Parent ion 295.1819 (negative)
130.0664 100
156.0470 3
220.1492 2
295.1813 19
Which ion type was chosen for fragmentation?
[M-H-H2O]-
Which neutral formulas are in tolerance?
C11H28ClFN6O (+0.1 ppm), C19H26N2O2 (+1.0 ppm), C9H24F2N8O2 (+2.3 ppm); 18 CHNOPSFCl formulas within 10 ppm
Neutral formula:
C19H26N2O2
Main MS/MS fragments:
130.0664 C9H8N-
The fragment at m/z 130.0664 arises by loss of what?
C10H15NO
Best-matching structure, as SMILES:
O=C(NCCC1=CCCCCC1)NC1c2ccccc2CC1O
Instrument:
Bruker timsTOF Pro 2
CE:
20 eV
Collision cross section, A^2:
179.9
